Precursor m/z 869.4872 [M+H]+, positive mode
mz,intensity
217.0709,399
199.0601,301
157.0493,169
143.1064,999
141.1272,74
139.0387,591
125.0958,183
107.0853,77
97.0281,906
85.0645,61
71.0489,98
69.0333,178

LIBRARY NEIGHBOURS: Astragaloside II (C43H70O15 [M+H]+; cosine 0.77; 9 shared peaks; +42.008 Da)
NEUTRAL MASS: 868.4820
FORMULA: C45H72O16
RDBE: 10
CLASS: Steroidal glycosides
GROUPS: ester; alcohol; glycoside; steroid-type tetracycle
SMILES: CC(=O)OC1COC(OC2CCC34CC35CCC3(C)C(C6(C)CCC(C(C)(C)O)O6)C(O)CC3(C)C5CC(OC3OC(CO)C(O)C(O)C3O)C4C2(C)C)C(OC(C)=O)C1O
NAME: Isoastragaloside I
MAIN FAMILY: Fabaceae
INSTRUMENT: Orbitrap ID-X
COLLISION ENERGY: stepped or merged NCE 15/20/60
